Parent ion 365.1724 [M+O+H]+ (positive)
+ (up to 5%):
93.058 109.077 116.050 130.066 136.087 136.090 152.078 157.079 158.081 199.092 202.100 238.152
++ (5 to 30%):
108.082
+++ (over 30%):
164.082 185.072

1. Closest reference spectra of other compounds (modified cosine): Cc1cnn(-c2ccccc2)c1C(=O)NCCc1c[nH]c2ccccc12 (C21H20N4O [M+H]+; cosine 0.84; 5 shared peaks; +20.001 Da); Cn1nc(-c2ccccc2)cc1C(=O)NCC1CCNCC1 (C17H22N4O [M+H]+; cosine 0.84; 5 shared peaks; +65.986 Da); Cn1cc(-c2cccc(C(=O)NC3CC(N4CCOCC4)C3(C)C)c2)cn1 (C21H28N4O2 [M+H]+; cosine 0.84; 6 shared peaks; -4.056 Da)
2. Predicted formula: C19H20N6O
3. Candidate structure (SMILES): CNc1cc2c(nn1)CCN(C(=O)c1ccc(-n3nccc3C)cc1)C2
4. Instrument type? Bruker timsTOF Pro 2
5. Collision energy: 40 eV
6. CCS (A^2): 196.9
